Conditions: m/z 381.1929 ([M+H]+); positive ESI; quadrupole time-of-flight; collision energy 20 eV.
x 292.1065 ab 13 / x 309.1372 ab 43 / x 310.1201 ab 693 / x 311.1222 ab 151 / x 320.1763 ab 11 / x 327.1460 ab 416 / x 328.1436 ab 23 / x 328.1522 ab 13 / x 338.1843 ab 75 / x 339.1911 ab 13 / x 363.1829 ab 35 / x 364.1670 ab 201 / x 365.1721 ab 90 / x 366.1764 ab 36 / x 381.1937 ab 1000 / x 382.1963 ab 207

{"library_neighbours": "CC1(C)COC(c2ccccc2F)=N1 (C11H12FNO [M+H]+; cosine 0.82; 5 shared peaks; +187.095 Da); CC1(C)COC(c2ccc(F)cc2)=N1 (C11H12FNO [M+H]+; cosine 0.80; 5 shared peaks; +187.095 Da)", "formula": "C21H24N4O3", "precursor_ion": "C21H25N4O3+", "smiles": "NC(=O)c1ccc(N2CCCC2)c(NC(=O)c2ccnc(OC3CCC3)c2)c1"}
